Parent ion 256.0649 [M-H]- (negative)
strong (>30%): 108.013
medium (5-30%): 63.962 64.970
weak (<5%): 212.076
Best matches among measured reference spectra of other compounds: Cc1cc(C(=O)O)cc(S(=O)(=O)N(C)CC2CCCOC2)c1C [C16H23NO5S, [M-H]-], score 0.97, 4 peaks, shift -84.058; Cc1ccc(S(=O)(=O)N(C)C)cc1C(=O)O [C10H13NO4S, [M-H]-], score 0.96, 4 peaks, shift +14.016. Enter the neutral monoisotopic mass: 257.0722. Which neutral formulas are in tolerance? C11H15NO4S (0.0 ppm), C6H16ClN5O2S (+3.3 ppm), C12H8FN5O (+3.5 ppm), C8H13F2NO6 (+4.2 ppm), C8H16FNO5S (-4.5 ppm); 10 CHNOPSFCl formulas within 5 ppm. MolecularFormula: C11H15NO4S. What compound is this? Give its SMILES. Cc1cc(C(=O)O)cc(S(=O)(=O)N(C)C)c1C. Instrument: Orbitrap ID-X. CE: NCE 30%.
